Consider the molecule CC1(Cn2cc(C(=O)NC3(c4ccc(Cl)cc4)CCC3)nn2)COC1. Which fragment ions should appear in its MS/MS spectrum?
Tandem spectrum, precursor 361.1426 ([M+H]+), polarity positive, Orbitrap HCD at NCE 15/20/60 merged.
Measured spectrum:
(165.047,100), (197.103,88), (137.015,50), (130.078,38), (125.015,19), (129.070,16), (43.018,6), (102.046,4), (128.062,3), (85.065,3), (68.013,2)
